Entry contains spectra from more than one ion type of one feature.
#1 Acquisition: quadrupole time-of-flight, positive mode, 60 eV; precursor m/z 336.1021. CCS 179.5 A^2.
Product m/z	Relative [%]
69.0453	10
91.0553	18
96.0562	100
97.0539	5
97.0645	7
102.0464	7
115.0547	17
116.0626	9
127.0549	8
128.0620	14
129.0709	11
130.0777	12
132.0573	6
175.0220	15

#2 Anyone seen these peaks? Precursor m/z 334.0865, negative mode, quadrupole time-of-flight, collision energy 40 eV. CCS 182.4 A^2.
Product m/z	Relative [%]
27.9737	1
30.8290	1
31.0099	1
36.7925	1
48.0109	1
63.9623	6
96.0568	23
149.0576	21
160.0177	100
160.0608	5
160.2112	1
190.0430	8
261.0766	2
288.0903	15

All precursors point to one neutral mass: 335.0948 from 336.1021 as [M+H]+; 335.0938 from 334.0865 as [M-H]-.
formula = C15H17N3O4S
fragments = from the [M+H]+ precursor, 175.0220 C10H7OS+, 128.0620 C10H8+, 115.0547 C9H7+, 96.0562 C4H6N3+, 91.0553 C7H7+
smiles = c1c(C(=O)O)cc(S(=O)(=O)Nc2cnn(C)c2)c2c1CCCC2
